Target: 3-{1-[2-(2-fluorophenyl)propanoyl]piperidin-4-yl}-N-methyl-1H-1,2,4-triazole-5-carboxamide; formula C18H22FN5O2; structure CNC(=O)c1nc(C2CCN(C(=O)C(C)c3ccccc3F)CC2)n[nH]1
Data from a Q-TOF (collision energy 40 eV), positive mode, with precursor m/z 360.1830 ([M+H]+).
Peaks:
{mz:77.039 ab:0.04 C6H5+ | mz:82.065 ab:0.03 C5H8N+ | mz:94.065 ab:0.02 C6H8N+ | mz:103.055 ab:0.25 C8H7+ | mz:123.061 ab:1.00 C8H8F+ | mz:123.092 ab:0.06 | mz:179.093 ab:0.63 C8H11N4O+ | mz:208.119 ab:0.06 C9H14N5O+ | mz:210.135 ab:0.81 C9H16N5O+}
Collision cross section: 187.0
